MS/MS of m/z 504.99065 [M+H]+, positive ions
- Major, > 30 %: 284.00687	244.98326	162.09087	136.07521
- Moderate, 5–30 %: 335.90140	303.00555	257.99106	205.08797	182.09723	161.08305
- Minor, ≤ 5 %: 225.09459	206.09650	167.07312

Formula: C22H19Br2FN2O
Precursor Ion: C22H20Br2FN2O+
Fragments: 335.90140 C13H8Br2N+, 303.00555 C15H11BrFN+, 284.00687 C15H11BrN+, 244.98326 C12H8BrN+, 182.09723 C10H13FNO+, 162.09087 C10H12NO+, 161.08305 C10H11NO+, 136.07521 C8H10NO+
Smiles: COc1cccc(NCC(F)Cn2c3ccc(Br)cc3c3cc(Br)ccc32)c1
Name: P7C3-A20
Instrument: Orbitrap ID-X
Collision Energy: NCE 30%
